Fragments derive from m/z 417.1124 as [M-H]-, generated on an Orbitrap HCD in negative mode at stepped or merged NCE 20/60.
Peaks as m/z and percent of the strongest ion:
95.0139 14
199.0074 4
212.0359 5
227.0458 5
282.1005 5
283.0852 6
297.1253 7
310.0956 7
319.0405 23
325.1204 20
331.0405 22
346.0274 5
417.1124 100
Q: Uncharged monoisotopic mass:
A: 418.1199
Q: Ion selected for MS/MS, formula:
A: C20H21N2O6S-
Q: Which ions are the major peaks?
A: 346.0274 C15H10N2O6S-; 331.0405 C15H11N2O5S-; 319.0405 C14H11N2O5S-
Q: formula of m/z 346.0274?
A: C15H10N2O6S-
Q: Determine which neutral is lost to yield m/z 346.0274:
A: C5H11
Q: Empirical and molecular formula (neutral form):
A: C20H22N2O6S
Q: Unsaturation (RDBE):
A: 11
Q: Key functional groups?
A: lactam, methoxy, aniline nitrogen, sulfonamide, benzene ring
Q: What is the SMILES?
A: COc1cc(NS(=O)(=O)c2ccc3c(c2)OCCO3)ccc1N1CCCCC1=O
